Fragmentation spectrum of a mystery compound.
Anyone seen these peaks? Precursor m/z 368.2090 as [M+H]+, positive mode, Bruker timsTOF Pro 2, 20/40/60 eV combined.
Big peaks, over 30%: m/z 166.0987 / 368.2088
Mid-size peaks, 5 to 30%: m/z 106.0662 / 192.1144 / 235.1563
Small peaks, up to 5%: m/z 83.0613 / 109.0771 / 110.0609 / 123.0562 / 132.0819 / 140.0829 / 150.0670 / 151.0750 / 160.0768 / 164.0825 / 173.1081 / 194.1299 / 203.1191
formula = C20H25N5O2
smiles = COc1cc(C)nc(N2CCN(C3CCN(c4ccccc4)C3=O)CC2)n1
